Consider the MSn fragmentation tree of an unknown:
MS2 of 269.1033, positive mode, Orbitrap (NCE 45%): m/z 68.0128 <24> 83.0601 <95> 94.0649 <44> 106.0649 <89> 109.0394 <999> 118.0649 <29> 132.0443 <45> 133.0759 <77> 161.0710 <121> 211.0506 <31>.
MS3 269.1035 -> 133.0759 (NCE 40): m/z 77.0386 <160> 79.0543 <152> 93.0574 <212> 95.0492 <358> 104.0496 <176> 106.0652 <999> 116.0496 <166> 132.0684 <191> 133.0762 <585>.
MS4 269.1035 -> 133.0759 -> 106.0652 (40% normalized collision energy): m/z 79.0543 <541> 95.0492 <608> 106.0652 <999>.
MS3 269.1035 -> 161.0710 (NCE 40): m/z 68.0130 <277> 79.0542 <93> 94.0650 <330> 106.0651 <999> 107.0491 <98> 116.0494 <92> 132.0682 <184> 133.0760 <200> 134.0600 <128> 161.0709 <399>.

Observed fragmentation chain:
C14H13N4O2+ -(C6H4N2O2)-> C8H9N2+ -(CHN)-> C7H8N+
C14H13N4O2+ -(C5H4N2O)-> C9H9N2O+
1. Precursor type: [M+H]+
2. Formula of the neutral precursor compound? C14H12N4O2
3. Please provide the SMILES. c1(C(=O)Nc2cccc(-c3cnco3)c2)cn[nH]c1C
